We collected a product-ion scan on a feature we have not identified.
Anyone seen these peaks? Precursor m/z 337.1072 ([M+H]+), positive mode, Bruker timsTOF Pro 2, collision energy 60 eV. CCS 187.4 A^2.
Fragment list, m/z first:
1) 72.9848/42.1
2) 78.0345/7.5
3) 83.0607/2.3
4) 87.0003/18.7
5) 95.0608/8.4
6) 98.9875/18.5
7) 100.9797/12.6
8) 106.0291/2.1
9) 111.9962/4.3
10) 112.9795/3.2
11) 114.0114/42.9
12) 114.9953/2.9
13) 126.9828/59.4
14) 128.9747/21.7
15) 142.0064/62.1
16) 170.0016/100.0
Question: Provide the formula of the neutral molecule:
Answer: C15H17ClN4O3
Question: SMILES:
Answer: COc1ncc(C(=O)NC2CCOC2c2cnn(C)c2)cc1Cl
